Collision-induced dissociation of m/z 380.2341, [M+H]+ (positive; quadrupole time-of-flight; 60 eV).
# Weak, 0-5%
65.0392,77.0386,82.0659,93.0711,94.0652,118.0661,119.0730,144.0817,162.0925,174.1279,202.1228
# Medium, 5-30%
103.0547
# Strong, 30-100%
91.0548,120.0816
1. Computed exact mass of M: 379.2260
2. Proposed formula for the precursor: C23H30N3O2+
3. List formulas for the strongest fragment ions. 120.0816 C8H10N+, 103.0547 C8H7+, 91.0548 C7H7+
4. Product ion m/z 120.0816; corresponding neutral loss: C15H20N2O2
5. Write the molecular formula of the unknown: C23H29N3O2
6. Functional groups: amide; tertiary amine; benzene ring; piperidine
7. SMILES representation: CC(=O)Nc1cccc(C(C)NC(=O)C2CCN(Cc3ccccc3)CC2)c1
8. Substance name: 1-benzyl-N-[1-(3-acetamidophenyl)ethyl]piperidine-4-carboxamide
